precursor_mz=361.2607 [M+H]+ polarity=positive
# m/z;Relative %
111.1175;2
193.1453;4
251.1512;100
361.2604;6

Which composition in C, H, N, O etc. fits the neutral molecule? C20H32N4O2. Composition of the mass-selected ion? C20H33N4O2+. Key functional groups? amide, piperazine, pyrazole. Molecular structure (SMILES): CCC1CCCCC1OCC(=O)N1CCN(c2cc(C3CC3)n[nH]2)CC1. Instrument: Bruker timsTOF Pro 2. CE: 20 eV. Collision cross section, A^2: 187.8.
